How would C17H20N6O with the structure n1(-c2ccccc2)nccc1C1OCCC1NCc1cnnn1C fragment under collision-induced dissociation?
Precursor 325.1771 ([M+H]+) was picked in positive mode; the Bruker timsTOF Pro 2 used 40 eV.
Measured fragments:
- m 5–30 %: 84.057 [C3H6N3+], 117.060, 145.077 [C9H9N2+], 168.080 [C12H10N+], 171.056 [C10H7N2O+], 175.087 [C10H11N2O+], 183.088, 195.092 [C13H11N2+], 213.104 [C13H13N2O+], 242.130 [C14H16N3O+]
- s > 30 %: 130.066, 157.077 [C10H9N2+]
